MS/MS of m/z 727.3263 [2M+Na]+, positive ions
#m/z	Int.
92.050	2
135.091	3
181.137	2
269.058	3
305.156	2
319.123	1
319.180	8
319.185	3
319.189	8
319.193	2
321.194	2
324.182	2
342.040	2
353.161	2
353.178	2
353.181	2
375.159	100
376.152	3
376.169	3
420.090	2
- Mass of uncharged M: 352.1681
- Formula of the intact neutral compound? C15H24N6O2S
- Assigned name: N-methyl-N-{[(2R,3S)-1-methyl-2-(1-methyl-1H-pyrazol-5-yl)piperidin-3-yl]methyl}-1H-imidazole-4-sulfonamide
- Top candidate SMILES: C1CC(CN(C)S(=O)(=O)c2c[nH]cn2)C(c2ccnn2C)N(C)C1
- Instrument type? Bruker timsTOF Pro 2
- Which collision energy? stepped 20/40/60 eV
